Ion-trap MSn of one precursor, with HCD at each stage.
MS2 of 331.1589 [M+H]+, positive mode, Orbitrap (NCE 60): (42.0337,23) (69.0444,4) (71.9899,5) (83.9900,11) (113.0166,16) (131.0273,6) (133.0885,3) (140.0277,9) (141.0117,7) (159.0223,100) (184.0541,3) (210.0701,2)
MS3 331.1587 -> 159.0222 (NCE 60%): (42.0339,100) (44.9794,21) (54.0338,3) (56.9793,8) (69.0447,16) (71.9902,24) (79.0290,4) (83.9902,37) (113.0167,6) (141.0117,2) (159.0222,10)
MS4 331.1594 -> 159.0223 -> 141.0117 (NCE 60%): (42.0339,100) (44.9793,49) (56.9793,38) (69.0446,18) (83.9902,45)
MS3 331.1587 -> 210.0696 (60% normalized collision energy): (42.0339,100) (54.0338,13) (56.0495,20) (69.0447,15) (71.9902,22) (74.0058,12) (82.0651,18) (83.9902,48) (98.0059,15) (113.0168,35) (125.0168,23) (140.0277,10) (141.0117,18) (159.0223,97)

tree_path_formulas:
C17H23N4OS+ -(C8H11N)-> C9H12N3OS+
Neutral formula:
C17H22N4OS
Predicted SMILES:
N(C)c1nc(C(=O)N2CCN(c3cccc(C)c3C)CC2)cs1
